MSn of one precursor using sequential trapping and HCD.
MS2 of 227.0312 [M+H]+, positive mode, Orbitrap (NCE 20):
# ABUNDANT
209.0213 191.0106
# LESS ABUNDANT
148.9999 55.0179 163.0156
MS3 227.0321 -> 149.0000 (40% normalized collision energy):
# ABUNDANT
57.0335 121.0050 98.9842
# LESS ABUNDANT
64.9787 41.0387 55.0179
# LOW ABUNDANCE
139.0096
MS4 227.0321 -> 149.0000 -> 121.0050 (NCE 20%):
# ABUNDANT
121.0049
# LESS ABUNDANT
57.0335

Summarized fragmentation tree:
C6H12O7P+ -(C2H6O3)-> C4H6O4P+ -(CO)-> C3H6O3P+
1. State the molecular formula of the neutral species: C6H11O7P
2. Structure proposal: O=C(O)CCC(CP(=O)(O)O)C(=O)O
